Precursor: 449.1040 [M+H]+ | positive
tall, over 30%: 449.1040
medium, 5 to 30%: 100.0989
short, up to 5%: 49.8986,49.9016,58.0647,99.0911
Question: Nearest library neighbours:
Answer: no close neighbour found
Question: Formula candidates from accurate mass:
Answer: C11H22F5N4O5PS (-0.3 ppm), C20H21ClN4O4S (-1.1 ppm), C13H27Cl2N6O3PS (-2.9 ppm), C15H23F2O11P (+4.7 ppm); 175 CHNOPSFCl formulas within 5 ppm
Question: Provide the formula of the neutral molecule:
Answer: C20H21ClN4O4S
Question: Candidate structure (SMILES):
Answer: COc1ccc(-c2nnc(-c3cc(S(=O)(=O)N4CCN(C)CC4)ccc3Cl)o2)cc1
Question: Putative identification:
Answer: 1-{4-CHLORO-3-[5-(4-METHOXYPHENYL)-1,3,4-OXADIAZOL-2-YL]BENZENESULFONYL}-4-METHYLPIPERAZINE
Question: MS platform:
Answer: Orbitrap ID-X
Question: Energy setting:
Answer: 20% (normalized)
